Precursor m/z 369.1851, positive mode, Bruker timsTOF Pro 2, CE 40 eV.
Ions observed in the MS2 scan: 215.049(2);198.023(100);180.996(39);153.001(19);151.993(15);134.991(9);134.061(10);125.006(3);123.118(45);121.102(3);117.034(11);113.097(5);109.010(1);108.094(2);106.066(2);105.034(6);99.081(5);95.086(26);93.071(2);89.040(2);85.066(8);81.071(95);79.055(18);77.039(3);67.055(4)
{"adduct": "[M+H]+", "neutral_mass": "368.1770", "precursor_ion": "C18H29N2O4S+", "formula": "C18H28N2O4S", "groups": "amide; methoxy; sulfonamide; benzene ring", "smiles": "CCC1(CC)C(NC(=O)c2cc(C)ccc2S(N)(=O)=O)C(C)C1OC"}
